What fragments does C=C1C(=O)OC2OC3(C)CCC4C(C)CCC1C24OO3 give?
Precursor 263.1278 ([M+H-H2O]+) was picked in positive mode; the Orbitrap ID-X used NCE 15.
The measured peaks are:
#m/z (Th), int
263.1276, 100.0
245.1169, 58.5
217.1221, 42.5
203.1061, 26.6
227.1066, 26.3
205.0858, 23.2
199.1113, 18.2
187.0749, 16.2
159.0800, 14.2
157.1006, 12.4
185.0955, 11.9
177.0906, 11.8
175.1113, 10.8
189.1270, 10.5
